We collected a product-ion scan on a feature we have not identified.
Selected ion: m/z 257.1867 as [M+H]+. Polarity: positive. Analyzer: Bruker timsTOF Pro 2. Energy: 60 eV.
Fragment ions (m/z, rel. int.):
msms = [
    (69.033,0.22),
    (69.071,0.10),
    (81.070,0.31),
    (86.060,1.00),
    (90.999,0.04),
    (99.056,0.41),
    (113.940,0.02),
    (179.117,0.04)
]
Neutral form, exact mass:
256.1787
Precursor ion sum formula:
C13H25N2O3+
Peak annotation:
99.056 C4H7N2O+; 86.060 C4H8NO+; 81.070 C6H9+; 69.071 C5H9+; 69.033 C4H5O+
m/z 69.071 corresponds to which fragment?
C5H9+
Which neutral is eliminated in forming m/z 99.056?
C9H18O2
Predicted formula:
C13H24N2O3
Hydrogen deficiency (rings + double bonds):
3
What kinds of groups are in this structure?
alcohol, urea
Can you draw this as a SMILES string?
O=C(NCC1CCCCCC1)NC1COCC1O
